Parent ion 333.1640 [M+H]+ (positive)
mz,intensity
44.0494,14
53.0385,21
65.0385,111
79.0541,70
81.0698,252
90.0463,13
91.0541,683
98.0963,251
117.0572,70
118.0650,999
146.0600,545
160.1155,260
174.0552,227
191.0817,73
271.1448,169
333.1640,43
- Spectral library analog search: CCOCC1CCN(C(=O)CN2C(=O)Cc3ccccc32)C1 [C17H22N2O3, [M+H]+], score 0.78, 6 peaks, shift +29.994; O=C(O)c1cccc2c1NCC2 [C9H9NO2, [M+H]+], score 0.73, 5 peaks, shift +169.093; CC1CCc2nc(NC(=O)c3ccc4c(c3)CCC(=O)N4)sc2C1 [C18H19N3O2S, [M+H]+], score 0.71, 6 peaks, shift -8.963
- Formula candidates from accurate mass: C13H27F2O5P (+0.9 ppm), C13H19F3N6O (-1.6 ppm), C12H23F3N2O5 (+2.5 ppm), C18H24N2O2S (+2.6 ppm); 27 CHNOPSFCl formulas within 5 ppm
- Give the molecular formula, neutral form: C18H24N2O2S
- Which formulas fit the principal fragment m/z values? 160.1155 C8H18NS+; 146.0600 C9H8NO+; 118.0650 C8H8N+; 91.0541 C7H7+; 81.0698 C6H9+
- Suggested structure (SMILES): CCSC1CCCCN(C(=O)CN2C(=O)Cc3ccccc32)C1
- Instrument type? Orbitrap ID-X, MSn scans merged into one pseudo-MS2
- CE: stepped or merged NCE 20/30/40/60
